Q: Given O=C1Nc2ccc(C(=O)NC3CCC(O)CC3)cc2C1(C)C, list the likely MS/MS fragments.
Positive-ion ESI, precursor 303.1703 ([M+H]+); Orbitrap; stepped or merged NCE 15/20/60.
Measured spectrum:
strong (>30%): 303.1704 [C17H23N2O3+] 205.0971 [C11H13N2O2+] 188.0704 [C11H10NO2+] 134.0960 [C9H12N+]
medium (5-30%): 162.0910 [C10H12NO+] 160.0753 [C10H10NO+] 81.0695 [C6H9+] 79.0538 [C6H7+]
weak (<5%): 178.0860 173.0469 [C10H7NO2+] 132.0804 [C9H10N+] 117.0569 [C8H7N+]
